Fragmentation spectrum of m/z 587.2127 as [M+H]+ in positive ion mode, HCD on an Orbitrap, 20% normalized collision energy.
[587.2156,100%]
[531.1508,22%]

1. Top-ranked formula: C34H35ClN2O3S
2. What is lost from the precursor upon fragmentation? C4H8 (butene) to 531.1508
3. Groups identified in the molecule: carboxylic acid; thioether; benzene ring; pyridine; indole; aryl chloride
4. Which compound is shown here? Quiflapon
5. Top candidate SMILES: CC(C)(C)Sc1c(CC(C)(C)C(=O)O)n(Cc2ccc(Cl)cc2)c2ccc(OCc3ccc4ccccc4n3)cc12
